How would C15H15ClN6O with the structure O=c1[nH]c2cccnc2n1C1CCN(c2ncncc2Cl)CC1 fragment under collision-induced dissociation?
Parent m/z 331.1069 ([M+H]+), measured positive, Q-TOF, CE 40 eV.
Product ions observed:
130.0180[5],136.0516[43],142.0177[100],148.0515[6],168.0335[14],174.0672[37],196.0641[23],202.0978[18],331.1069[4]
CCS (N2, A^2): 175.7
